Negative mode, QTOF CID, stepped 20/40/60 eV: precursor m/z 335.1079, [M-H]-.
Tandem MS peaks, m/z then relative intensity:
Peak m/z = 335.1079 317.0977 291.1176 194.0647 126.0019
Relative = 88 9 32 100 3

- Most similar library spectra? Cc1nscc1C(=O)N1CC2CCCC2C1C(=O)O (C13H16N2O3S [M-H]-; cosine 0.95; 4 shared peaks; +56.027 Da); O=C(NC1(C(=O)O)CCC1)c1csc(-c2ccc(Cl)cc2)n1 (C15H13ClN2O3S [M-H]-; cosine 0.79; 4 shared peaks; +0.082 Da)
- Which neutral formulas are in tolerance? C16H20N2O4S (+2.4 ppm), C17H21FN2S2 (+6.4 ppm), C21H20O2S (-9.6 ppm); 79 CHNOPSFCl formulas within 10 ppm
- Formula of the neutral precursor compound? C16H20N2O4S
- What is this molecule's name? 2-[2-(oxolan-2-yl)-1,3-thiazole-4-carbonyl]-octahydrocyclopenta[c]pyrrole-1-carboxylic acid
- Molecular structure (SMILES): O=C(O)C1C2CCCC2CN1C(=O)c1csc(C2CCCO2)n1
